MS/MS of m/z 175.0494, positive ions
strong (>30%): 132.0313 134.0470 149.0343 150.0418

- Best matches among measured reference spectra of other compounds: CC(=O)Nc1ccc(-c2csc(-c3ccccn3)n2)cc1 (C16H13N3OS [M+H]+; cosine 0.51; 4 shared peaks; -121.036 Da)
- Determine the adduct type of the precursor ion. [M+H-H2O]+
- Candidate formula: C9H8N2O3
- Assign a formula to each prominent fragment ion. 150.0418 C7H6N2O2+; 149.0343 C7H5N2O2+; 134.0470 C7H6N2O+; 132.0313 C7H4N2O+
- Which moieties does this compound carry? carboxylic acid; methoxy; pyridine; imidazole
- Which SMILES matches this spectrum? COc1ccn2ccnc2c1C(=O)O
- Give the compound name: 7-METHOXYIMIDAZO[1,2-A]PYRIDINE-8-CARBOXYLIC ACID
- Which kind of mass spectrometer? Orbitrap ID-X
- Energy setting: 45% (normalized)
